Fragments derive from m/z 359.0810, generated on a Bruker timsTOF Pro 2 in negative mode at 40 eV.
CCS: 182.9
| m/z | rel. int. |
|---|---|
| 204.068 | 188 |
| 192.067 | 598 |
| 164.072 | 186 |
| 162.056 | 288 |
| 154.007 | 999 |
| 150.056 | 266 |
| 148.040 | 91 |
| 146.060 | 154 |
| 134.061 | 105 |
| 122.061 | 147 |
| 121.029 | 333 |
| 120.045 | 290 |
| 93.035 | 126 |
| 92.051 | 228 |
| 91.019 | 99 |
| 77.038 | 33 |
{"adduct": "[M-H]-", "neutral_mass": "360.0877", "precursor_ion": "C18H16ClN2O4-", "fragments": "192.067 C10H10NO3-; 154.007 C7H5ClNO-; 121.029 C7H5O2-", "formula": "C18H17ClN2O4", "rdbe": "11", "groups": "amide; benzene ring; aryl chloride", "smiles": "O=C(CCNC(=O)c1ccc(Cl)cc1)NCc1ccc2c(c1)OCO2"}
